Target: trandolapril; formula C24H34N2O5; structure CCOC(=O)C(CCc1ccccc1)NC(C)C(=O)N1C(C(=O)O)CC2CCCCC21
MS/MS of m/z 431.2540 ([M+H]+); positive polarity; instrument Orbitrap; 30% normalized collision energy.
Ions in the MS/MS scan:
234.1491 | 100 C14H20NO2+; 170.1178 | 14 C9H16NO2+; 130.0864 | 11 C6H12NO2+; 160.1122 | 6 C11H14N+; 134.0966 | 5 C9H12N+; 117.0699 | 3 C9H9+
